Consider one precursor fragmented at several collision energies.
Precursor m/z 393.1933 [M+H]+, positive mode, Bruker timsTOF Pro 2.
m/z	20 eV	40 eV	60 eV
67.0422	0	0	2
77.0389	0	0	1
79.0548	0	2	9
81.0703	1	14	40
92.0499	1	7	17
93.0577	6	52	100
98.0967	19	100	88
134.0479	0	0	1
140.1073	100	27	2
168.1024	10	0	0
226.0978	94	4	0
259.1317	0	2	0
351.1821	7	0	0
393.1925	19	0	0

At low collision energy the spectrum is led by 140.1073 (C8H14NO+); at high energy, 93.0577 (C6H7N+) takes over.
1. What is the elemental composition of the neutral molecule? C22H24N4O3
2. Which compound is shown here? N-[cyclopentyl(3-{4-[(pyridin-3-yl)methoxy]phenyl}-1,2,4-oxadiazol-5-yl)methyl]acetamide
3. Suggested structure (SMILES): CC(=O)NC(c1nc(-c2ccc(OCc3cccnc3)cc2)no1)C1CCCC1
